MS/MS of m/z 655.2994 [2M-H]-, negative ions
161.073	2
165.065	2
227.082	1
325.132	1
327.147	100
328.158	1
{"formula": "C17H20N4O3", "fragments": "327.147 C17H19N4O3-", "smiles": "COc1ccnc(N2CCN(C(=O)c3cc(C)nc(O)c3)CC2)c1", "instrument": "Bruker timsTOF Pro 2", "collision_energy": "20/40/60 eV combined"}
